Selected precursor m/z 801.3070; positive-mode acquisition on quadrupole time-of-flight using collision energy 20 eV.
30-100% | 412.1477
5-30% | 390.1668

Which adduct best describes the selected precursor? [2M+Na]+
Best-fit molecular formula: C19H23N3O6
Can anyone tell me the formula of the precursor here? C38H46N6NaO12+
MS2 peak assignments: 412.1477 C19H23N3NaO6+
